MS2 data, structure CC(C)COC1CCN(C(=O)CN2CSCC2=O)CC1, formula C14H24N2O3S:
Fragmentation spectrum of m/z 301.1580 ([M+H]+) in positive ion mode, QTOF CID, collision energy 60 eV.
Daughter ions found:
• mz[82.065]=3 C5H8N+
• mz[84.081]=14 C5H10N+
• mz[88.022]=100 C3H6NS+
• mz[90.018]=5
• mz[96.081]=4 C6H10N+
• mz[116.017]=12 C4H6NOS+
Ion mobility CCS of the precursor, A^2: 174.4
